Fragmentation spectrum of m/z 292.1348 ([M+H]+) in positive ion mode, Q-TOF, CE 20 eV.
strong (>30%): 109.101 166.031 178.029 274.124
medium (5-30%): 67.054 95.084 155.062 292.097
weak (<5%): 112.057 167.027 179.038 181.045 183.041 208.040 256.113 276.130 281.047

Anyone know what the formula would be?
C16H18FNO3
Structure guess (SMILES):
O=C1c2ccc(F)cc2C(=O)N1CC(O)CC1CCCC1
